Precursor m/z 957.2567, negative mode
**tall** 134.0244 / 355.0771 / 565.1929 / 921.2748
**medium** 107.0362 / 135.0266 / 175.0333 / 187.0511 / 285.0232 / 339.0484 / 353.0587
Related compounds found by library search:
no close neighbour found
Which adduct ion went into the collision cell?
[M+Cl]-
Composition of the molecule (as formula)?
C46H47ClN8O9S
Putative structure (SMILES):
Cc1sc2c(c1C)C(c1ccc(Cl)cc1)=NC(CC(=O)Nc1ccc(OCCOCCOCCOCCNc3cccc4c3C(=O)N(C3CCC(=O)NC3=O)C4=O)cc1)c1nnc(C)n1-2
Which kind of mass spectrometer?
Orbitrap ID-X
Collision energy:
NCE 15/20/60 merged
